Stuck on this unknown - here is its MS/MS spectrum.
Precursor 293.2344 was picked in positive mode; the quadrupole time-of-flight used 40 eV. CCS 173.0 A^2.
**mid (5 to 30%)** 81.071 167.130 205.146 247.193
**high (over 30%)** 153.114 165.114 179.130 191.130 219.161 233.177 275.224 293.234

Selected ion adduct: [M+H]+
Neutral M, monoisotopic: 292.2263
Assign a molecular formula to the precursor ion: C16H29N4O+
Exercise: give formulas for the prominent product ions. 275.224 C16H27N4+; 233.177 C13H21N4+; 219.161 C12H19N4+; 205.146 C11H17N4+; 191.130 C10H15N4+; 179.130 C9H15N4+; 165.114 C8H13N4+; 153.114 C7H13N4+
Losses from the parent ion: H2O (water) to 275.224
Provide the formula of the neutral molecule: C16H28N4O
Degrees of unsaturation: 5
Write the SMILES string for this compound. CCc1nnc(N2CCCC(CO)(C(C)C)C2)nc1CC
Library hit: [1-(5,6-diethyl-1,2,4-triazin-3-yl)-3-(propan-2-yl)piperidin-3-yl]methanol
